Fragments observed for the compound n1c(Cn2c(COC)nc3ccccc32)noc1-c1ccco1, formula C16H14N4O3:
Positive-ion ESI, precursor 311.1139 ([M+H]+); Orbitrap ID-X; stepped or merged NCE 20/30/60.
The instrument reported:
large [30-100%] at m/z 95.0126,311.1141.
medium [5-30%] at m/z 279.0880,186.0660.
small [0-5%] at m/z 81.0334,211.0865.
